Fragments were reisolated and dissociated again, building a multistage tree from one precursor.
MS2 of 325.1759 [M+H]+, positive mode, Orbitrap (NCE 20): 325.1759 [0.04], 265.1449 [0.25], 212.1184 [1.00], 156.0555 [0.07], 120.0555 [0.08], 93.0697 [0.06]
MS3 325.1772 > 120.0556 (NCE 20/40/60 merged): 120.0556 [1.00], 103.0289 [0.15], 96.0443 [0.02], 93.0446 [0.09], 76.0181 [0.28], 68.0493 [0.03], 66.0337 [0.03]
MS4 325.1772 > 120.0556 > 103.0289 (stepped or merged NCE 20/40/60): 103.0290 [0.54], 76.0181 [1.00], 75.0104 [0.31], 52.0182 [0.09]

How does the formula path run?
C17H21N6O+ -(C11H15N3O)-> C6H6N3+ -(H3N)-> C6H3N2+
What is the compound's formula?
C17H20N6O
Translate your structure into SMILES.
COCc1cn(C2CC3CCC(C2)N3c2ncccc2C#N)nn1
